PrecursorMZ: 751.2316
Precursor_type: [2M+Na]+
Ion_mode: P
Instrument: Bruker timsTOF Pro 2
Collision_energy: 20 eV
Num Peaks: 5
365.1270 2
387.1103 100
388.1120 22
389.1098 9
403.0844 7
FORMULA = C16H20N4O4S
